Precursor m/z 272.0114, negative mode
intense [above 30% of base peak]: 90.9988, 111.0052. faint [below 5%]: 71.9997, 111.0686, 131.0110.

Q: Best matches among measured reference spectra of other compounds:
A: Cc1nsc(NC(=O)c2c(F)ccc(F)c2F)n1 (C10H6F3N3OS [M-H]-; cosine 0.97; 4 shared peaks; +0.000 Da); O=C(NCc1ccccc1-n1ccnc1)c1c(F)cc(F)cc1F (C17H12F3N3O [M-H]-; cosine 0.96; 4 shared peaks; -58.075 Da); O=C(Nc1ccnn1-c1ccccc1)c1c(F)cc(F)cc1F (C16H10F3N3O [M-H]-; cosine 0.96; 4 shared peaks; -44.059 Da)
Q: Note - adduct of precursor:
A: [M-H]-
Q: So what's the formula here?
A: C10H6F3N3OS
Q: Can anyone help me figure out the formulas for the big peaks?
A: 131.0110 C6H2F3-; 111.0052 C6HF2-; 90.9988 C6F-
Q: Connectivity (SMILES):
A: c1(C)nsc(NC(=O)c2c(F)cc(F)cc2F)n1
Q: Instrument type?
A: Bruker timsTOF Pro 2
Q: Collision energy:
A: 60 eV
Q: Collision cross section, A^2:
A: 152.9
